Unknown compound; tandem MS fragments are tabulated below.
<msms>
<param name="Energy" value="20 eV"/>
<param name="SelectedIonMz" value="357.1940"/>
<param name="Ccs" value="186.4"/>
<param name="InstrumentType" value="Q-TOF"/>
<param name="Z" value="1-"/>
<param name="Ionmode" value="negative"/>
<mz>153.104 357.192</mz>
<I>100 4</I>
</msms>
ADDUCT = [M-H]-
NEUTRAL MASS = 358.2005
PRECURSOR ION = C19H25N4O3-
FRAGMENTS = 153.104 C8H13N2O-
FORMULA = C19H26N4O3
RDBE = 9
GROUPS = amide; urea; benzene ring; pyrrolidine
SMILES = CN(Cc1ccccc1)C(=O)CNC(=O)N1CCCC1C(=O)NC1CC1
NAME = N1-{[benzyl(methyl)carbamoyl]methyl}-N2-cyclopropylpyrrolidine-1,2-dicarboxamide
